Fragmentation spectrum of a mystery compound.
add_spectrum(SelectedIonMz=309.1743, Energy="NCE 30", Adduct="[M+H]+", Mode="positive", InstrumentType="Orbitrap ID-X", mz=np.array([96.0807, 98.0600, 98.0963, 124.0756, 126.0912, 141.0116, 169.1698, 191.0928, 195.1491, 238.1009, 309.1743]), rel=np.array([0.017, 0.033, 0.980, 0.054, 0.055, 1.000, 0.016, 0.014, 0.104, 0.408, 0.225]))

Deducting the [M+H]+ adduct from the precursor gives 309.1743 - 1.0073 = 308.1670 Da.
At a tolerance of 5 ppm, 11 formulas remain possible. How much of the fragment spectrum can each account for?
C15H24N4OS -0.2 ppm, 100%
C14H26ClFN2O2 +1.1 ppm, 94%
C13H26FN2O3P +1.7 ppm, 47%
C12H22F2N4O3 +3.3 ppm, 47%
C17H25ClN2O +4.8 ppm, 47%
Given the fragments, C15H24N4OS is the most plausible formula (-0.2 ppm; RDBE 6).
Sub-formulas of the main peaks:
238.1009 C11H16N3OS+, loss of pyrrolidine (C4H9N)
195.1491 C11H19N2O+, loss of C4H6N2S
141.0116 C5H5N2OS+, loss of C10H20N2
126.0912 C7H12NO+, loss of C8H13N3S
98.0963 C6H12N+, loss of C9H13N3OS
Substructure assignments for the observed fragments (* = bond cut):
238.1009 *C1CCCN(C(=O)c2cnc(NC)s2)CC1
195.1491 *C(=O)N1CCCC(N2CCCC2)CC1
141.0116 *C(=O)c1cnc(NC)s1
126.0912 *C(=O)N1CCCC(*)CC1
Result: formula C15H24N4OS, SMILES CNc1ncc(C(=O)N2CCCC(N3CCCC3)CC2)s1
